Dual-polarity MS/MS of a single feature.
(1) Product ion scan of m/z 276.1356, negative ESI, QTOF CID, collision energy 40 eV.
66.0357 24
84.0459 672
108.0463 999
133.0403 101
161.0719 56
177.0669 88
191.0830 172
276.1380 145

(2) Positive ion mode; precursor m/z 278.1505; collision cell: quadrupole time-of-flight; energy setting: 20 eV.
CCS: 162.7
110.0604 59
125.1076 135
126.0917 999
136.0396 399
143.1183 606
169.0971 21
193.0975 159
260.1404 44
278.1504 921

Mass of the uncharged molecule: 277.1429 from 276.1356 as [M-H]-; 277.1432 from 278.1505 as [M+H]+.
1. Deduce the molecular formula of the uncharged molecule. C14H19N3O3
2. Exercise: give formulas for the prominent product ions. from the [M-H]- precursor, 191.0830 C10H11N2O2-, 177.0669 C9H9N2O2-, 133.0403 C7H5N2O-, 108.0463 C6H6NO-, 84.0459 C4H6NO-
3. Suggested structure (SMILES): Cc1ccc(C(=O)NC(C)CN2CCCC2=O)c(=O)[nH]1
